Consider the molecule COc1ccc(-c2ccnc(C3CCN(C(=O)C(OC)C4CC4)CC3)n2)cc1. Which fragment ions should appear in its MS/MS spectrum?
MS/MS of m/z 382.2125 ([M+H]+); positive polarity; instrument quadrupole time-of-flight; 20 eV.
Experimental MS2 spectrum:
382.213=18,
350.188=100,
322.192=3,
296.140=16
CCS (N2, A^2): 194.6
